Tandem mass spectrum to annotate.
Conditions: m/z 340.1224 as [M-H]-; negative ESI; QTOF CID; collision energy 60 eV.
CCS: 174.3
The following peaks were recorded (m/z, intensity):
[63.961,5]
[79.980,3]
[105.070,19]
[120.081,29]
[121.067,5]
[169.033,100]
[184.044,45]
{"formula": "C16H23NO5S", "smiles": "Cc1cc(S(=O)(=O)N2CCCC(C(C)O)C2)cc(C(=O)O)c1C"}
